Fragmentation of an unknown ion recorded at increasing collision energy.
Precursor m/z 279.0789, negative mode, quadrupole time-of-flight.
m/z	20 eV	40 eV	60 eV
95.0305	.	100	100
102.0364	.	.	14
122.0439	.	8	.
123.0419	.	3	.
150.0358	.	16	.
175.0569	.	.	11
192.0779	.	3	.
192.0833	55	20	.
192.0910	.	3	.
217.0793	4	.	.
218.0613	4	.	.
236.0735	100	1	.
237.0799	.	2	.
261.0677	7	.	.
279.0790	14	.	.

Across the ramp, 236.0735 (C12H11FNO3-) is the base peak at the low end and 95.0305 (C6H4F-) at the high end.
1. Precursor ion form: [M-H]-
2. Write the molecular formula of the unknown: C13H13FN2O4
3. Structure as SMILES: NC(=O)C(NC(=O)C1CC1C(=O)O)c1ccc(F)cc1
4. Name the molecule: rac-(1R,2R)-2-{[carbamoyl(4-fluorophenyl)methyl]carbamoyl}cyclopropane-1-carboxylic acid
